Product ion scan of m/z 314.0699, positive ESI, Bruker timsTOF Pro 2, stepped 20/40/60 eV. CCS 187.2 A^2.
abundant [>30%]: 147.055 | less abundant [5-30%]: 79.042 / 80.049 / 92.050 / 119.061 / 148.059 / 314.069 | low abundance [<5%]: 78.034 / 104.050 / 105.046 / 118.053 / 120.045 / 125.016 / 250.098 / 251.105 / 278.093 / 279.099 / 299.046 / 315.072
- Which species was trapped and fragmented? [M+H]+
- Predicted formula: C16H12ClN3O2
- Propose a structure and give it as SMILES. Cc1ccc(Cl)cc1NC(=O)c1cc(-c2ccncc2)on1
